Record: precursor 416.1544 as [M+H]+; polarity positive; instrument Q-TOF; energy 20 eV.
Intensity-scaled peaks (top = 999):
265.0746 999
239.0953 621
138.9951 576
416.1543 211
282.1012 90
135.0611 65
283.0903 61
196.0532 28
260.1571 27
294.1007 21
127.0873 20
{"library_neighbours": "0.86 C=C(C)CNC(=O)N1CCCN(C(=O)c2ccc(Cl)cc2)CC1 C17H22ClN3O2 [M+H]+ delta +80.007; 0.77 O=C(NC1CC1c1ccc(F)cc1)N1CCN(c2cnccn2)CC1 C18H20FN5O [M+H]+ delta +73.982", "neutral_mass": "415.1463", "formula": "C22H23ClFN3O2", "fragments": "282.1012 C13H17ClN3O2+, 265.0746 C13H14ClN2O2+, 135.0611 C9H8F+", "smiles": "c1(Cl)ccc(C(=O)N2CCCN(C(=O)NC3CC3c3cccc(F)c3)CC2)cc1"}
